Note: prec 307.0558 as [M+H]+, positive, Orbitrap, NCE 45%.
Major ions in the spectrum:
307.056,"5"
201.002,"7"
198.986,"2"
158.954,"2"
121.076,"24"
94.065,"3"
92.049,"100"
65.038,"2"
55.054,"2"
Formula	C13H15BrN4
Groups	tertiary amine; pyridine; pyrazole; aryl bromide
Smiles	Brc1cnn(CC2CN(Cc3cccnc3)C2)c1
